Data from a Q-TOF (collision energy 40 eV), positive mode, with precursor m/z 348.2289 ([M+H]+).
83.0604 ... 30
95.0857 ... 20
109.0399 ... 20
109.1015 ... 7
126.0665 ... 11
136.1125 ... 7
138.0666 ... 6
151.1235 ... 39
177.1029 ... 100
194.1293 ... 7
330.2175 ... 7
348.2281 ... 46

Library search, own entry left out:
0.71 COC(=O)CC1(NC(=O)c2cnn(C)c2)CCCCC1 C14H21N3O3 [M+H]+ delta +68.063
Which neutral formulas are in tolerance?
C19H29N3O3 (+2.1 ppm), C14H30ClN7O (+4.6 ppm), C19H29F4N (-5.7 ppm), C14H29F4N3O2 (+5.9 ppm), C16H33N3O3S (-7.6 ppm); 20 CHNOPSFCl formulas within 10 ppm
So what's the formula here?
C19H29N3O3
Precursor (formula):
C19H30N3O3+
Fragment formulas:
177.1029 C10H13N2O+; 151.1235 C9H15N2+; 109.0399 C5H5N2O+; 95.0857 C7H11+; 83.0604 C4H7N2+
From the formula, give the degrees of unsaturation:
7
Which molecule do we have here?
2-(4-{[(3-cyclopentyl-1-methyl-1H-pyrazol-5-yl)formamido]methyl}cyclohexyl)acetic acid
Assigned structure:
C1(c2cc(C(=O)NCC3CCC(CC(=O)O)CC3)n(C)n2)CCCC1
